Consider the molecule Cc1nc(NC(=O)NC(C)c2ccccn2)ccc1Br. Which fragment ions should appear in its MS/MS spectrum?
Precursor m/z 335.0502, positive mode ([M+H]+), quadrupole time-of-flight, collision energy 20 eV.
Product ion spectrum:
106.0658 24
123.0923 100
149.0722 14
186.9866 4
212.9674 68
CCS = 167.7
